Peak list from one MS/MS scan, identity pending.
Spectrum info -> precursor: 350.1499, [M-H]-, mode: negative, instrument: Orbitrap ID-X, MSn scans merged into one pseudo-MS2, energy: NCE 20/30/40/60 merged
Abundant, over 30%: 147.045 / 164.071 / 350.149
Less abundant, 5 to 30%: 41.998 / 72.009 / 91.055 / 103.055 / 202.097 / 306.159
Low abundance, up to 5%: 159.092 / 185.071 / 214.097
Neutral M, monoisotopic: 351.1583. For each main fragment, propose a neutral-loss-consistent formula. 306.159 C19H20N3O-, 202.097 C11H12N3O-, 164.071 C9H10NO2-, 147.045 C9H7O2-, 103.055 C8H7-, 91.055 C7H7-, 72.009 C2H2NO2-, 41.998 CNO-. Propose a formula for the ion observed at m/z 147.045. C9H7O2-. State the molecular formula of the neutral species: C20H21N3O3. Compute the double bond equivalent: 12. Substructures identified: carboxylic acid; amide; benzene ring; imidazole. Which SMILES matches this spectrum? Cn1cnc2cc(CCC(=O)NC(Cc3ccccc3)C(=O)O)ccc21.
